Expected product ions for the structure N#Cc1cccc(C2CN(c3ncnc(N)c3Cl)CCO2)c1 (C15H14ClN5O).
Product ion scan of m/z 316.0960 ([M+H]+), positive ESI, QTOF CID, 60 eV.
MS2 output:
100.9904/100
103.0544/14 C8H7+
109.0633/20
112.9900/15 C4H2ClN2+
117.0090/21
127.0062/72
128.0494/50 C9H6N+
130.0176/15 C4H5ClN3+
135.0676/24
143.0251/22
144.0204/18
144.0330/24 C5H7ClN3+
157.0284/32 C5H6ClN4+
